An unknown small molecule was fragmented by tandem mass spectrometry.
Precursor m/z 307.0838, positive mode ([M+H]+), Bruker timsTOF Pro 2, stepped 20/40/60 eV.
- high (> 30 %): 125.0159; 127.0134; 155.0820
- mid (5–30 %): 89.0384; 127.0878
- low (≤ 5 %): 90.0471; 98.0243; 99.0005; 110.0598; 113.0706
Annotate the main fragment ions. 155.0820 C7H11N2O2+, 127.0878 C6H11N2O+, 125.0159 C7H6Cl+, 110.0598 C6H8NO+, 98.0243 C4H4NO2+, 90.0471 C7H6+, 89.0384 C7H5+
Annotate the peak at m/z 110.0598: C6H8NO+
Diagnostic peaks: 125.0159 = chlorobenzyl
Assigned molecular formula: C15H15ClN2O3
RDBE: 9
Predicted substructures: amide; imide; benzene ring; aryl chloride
Best-matching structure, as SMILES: O=C1CC(N(C(=O)Cc2ccccc2Cl)C2CC2)C(=O)N1
